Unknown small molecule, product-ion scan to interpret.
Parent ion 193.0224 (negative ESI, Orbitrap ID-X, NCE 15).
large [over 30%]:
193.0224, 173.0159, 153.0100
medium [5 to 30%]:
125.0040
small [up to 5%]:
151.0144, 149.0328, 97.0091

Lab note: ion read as [M-H]-, so M = 193.0224 + 1.0073 = 194.0297 Da.
Entry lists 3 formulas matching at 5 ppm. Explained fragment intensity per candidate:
C11H8ClF -0.9 ppm, 61%
C9H4F2N2O +2.6 ppm, 2%
C6H5F3N2O2 -3.3 ppm, 74%
Assigning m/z 149.0328 as C5H4F3N2- works for C6H5F3N2O2; the same peak has no subformula in C11H8ClF.
Formula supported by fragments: C6H5F3N2O2, -3.3 ppm, RDBE 4.
Candidate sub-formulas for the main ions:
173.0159 C6H3F2N2O2-, loss of hydrogen fluoride (FH)
153.0100 C6H2FN2O2-, loss of F2H2
The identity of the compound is Cc1[nH]nc(C(F)(F)F)c1C(=O)O, formula C6H5F3N2O2.
